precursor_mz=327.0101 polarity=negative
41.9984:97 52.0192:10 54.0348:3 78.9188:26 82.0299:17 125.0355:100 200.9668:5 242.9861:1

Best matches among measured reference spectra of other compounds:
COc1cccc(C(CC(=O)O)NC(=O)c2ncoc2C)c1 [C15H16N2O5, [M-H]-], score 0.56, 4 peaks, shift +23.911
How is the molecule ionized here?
[M-H]-
Suggest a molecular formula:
C11H13BrN4O3
Canonical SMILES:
Cn1cc(Br)cc(NC(=O)NC2(C(N)=O)CC2)c1=O
Instrument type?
Orbitrap ID-X, MSn scans merged into one pseudo-MS2
Which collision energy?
merged NCE 15/20/40/60
